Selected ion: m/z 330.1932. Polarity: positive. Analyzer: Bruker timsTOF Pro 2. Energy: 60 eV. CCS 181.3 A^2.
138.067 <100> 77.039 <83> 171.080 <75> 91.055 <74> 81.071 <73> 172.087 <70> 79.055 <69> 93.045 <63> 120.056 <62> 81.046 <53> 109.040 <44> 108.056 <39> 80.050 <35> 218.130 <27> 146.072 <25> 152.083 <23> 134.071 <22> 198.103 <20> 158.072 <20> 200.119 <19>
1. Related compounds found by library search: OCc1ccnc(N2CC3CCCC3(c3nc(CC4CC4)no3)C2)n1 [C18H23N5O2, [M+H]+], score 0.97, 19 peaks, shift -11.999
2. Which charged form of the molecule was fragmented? [M+H]+
3. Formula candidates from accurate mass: C17H23N5O2 (+2.3 ppm), C9H27N7O4S (+4.3 ppm), C22H23N3 (-9.9 ppm); 27 CHNOPSFCl formulas within 10 ppm
4. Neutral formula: C17H23N5O2
5. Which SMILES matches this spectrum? CC(C)c1noc(C23CCCC2CN(c2nccc(CO)n2)C3)n1
